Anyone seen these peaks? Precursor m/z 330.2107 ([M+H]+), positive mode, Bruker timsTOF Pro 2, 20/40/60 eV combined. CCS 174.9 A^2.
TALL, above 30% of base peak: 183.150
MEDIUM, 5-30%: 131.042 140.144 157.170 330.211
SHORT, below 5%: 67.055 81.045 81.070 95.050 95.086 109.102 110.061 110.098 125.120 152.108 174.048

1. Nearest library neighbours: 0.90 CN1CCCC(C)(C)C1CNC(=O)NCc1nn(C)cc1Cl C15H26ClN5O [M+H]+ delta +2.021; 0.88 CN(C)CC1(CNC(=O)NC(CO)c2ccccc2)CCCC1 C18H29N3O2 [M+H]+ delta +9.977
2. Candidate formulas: C15H25F2N5O (+2.1 ppm), C17H31NO3S (+2.9 ppm), C14H29F2NO5 (+6.2 ppm); 14 CHNOPSFCl formulas within 10 ppm
3. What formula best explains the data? C15H25F2N5O
4. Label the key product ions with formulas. 183.150 C10H19N2O+; 157.170 C9H21N2+; 140.144 C9H18N+; 131.042 C5H5F2N2+; 109.102 C8H13+
5. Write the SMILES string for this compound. N1(C)CCCC(C)(C)C1CNC(=O)NCc1nccn1C(F)F
